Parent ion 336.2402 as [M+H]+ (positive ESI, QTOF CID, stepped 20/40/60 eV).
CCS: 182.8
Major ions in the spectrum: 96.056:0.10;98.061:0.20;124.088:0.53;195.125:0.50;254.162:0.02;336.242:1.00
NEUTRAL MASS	335.2321
PRECURSOR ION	C17H30N5O2+
FORMULA	C17H29N5O2
GROUPS	amide; tertiary amine; morpholine
SMILES	CCn1cnnc1C1CN(CC(=O)N(C)C2CCCCC2)CCO1
